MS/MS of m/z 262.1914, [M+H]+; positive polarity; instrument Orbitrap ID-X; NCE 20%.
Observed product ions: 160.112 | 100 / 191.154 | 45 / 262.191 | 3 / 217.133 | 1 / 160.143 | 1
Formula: C15H23N3O
Fragments: 191.154 C12H19N2+, 160.112 C11H14N+
Smiles: CCNC(=O)N(C)C1CCCN(c2ccccc2)C1
